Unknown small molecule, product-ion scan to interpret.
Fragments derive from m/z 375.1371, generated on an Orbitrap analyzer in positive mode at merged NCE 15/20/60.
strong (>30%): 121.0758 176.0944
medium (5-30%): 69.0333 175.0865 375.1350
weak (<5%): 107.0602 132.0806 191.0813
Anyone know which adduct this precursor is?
[M+H]+
Which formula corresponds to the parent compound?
C19H22N2O4S
Substructures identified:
lactam; methoxy; aniline nitrogen; sulfonamide; benzene ring
SMILES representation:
COc1cc(C)c(C)cc1S(=O)(=O)Nc1ccc(N2CCCC2=O)cc1
